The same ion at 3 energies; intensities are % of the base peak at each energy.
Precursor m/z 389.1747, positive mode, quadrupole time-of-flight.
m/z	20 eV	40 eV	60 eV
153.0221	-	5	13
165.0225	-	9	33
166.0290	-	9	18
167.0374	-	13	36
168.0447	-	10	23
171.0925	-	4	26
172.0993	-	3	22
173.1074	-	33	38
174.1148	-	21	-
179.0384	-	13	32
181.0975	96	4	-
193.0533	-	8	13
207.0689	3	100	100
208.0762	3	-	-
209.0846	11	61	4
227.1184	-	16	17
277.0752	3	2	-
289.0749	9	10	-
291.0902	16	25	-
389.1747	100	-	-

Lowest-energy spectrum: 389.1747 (C20H26ClN4O2+) on top. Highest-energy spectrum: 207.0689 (C11H12ClN2+) on top.
So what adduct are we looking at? [M+H]+
Give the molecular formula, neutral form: C20H25ClN4O2
Which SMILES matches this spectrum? CC(C)(C)c1noc(CCC(=O)N2CCN(C3CC3)c3ccc(Cl)cc32)n1
